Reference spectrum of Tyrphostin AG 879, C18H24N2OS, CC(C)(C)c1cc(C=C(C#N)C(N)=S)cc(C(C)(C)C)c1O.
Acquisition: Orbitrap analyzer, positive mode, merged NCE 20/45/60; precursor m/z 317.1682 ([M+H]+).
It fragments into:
41.039 / 5% C3H5+; 57.070 / 100% C4H9+; 146.060 / 7%; 188.016 / 23% C10H6NOS+; 196.076 / 4% C13H10NO+; 205.043 / 6% C10H9N2OS+; 211.100 / 20%; 244.079 / 9% C14H14NOS+; 261.106 / 23% C14H17N2OS+; 300.142 / 8% C18H22NOS+; 317.168 / 84% C18H25N2OS+
